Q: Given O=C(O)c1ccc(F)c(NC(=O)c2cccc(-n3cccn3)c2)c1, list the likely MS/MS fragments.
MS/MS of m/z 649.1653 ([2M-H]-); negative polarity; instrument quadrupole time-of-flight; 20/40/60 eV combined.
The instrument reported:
233.073 | 37 / 260.082 | 29 / 277.061 | 4 / 324.079 | 100
